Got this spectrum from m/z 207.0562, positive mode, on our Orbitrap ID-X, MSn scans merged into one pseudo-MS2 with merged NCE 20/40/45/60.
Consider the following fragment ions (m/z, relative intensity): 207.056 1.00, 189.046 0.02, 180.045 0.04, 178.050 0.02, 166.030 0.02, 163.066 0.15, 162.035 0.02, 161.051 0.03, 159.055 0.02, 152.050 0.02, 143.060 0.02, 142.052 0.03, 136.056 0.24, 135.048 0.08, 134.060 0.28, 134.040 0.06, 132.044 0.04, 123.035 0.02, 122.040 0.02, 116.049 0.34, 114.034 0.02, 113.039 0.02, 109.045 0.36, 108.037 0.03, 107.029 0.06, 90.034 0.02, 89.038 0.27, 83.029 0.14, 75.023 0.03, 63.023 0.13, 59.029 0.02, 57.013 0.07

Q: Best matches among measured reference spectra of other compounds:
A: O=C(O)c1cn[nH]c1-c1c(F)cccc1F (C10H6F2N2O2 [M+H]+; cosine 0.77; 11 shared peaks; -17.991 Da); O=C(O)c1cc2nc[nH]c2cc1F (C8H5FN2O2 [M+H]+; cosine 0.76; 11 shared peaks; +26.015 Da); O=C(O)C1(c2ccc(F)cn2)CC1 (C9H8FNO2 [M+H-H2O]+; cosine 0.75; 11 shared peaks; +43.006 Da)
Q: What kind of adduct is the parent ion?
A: [M+H]+
Q: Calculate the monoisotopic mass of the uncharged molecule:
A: 206.0492
Q: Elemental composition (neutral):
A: C10H7FN2O2
Q: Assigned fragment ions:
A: 163.066 C9H8FN2+; 109.045 C7H6F+; 107.029 C7H4F+; 75.023 C6H3+
Q: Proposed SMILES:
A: c1ccn(-c2ccc(C(=O)O)cc2F)n1
